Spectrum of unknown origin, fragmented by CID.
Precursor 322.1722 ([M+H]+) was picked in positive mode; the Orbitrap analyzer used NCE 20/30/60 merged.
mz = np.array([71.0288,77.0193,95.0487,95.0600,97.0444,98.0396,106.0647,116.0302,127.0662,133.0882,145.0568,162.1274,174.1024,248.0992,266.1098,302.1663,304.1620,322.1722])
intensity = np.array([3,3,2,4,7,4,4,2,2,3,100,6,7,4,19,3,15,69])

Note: [M+H]+ assumed; M = 322.1722 - 1.0073 = 321.1649 Da.
5 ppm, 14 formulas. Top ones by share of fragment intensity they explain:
C17H21F2N3O -1.1 ppm, 100%
C10H18F3N9 +3.7 ppm, 75%
C14H22F3N3O2 -4.6 ppm, 84%
Looks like C17H21F2N3O is the answer: fragments fit, -1.1 ppm, RDBE 8.
Key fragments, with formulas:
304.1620 C17H20F2N3+, loss of water (H2O)
266.1098 C13H14F2N3O+, loss of C4H8
248.0992 C13H12F2N3+, loss of C4H10O
162.1274 C11H16N+, loss of C6H6F2N2O
145.0568 C6H7F2N2+, loss of C11H15NO
98.0396 C5H5FN+, loss of C12H17FN2O
95.0600 C5H7N2+, loss of C12H15F2NO
Fragment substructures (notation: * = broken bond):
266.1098 *c1ccc(NC(=O)Cn2nc(C(F)F)cc2C)cc1
145.0568 *Cn1nc(C(F)F)cc1C
95.0600 *Cn1nc(*)cc1C
Top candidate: N-(4-sec-butylphenyl)-2-[3-(difluoromethyl)-5-methyl-1H-pyrazol-1-yl]acetamide, C17H21F2N3O, SMILES CCC(C)c1ccc(NC(=O)Cn2nc(C(F)F)cc2C)cc1
